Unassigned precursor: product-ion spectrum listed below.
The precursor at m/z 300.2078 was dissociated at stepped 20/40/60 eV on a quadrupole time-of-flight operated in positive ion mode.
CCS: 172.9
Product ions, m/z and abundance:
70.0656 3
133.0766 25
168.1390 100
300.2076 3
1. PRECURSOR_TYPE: [M+H]+
2. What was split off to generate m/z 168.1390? C8H8N2
3. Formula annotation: C18H25N3O
4. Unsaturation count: 8
5. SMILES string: C=CCCC(O)CN1CCCC1c1nc2ccccc2n1C
